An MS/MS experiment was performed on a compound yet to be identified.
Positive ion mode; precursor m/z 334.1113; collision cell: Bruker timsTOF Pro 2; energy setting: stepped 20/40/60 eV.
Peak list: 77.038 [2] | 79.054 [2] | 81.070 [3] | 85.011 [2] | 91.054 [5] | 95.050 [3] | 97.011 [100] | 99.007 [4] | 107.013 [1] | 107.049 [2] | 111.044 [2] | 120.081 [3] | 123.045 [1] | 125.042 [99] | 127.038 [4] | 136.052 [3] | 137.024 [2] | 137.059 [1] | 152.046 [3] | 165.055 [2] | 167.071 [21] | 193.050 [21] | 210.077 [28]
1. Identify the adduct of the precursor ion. [M+H]+
2. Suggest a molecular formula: C17H19NO4S
3. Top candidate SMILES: CCC(NC(=O)c1cc(OC)c2c(c1)OCCO2)c1cccs1
4. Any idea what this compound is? 8-methoxy-N-[1-(thiophen-2-yl)propyl]-2,3-dihydro-1,4-benzodioxine-6-carboxamide
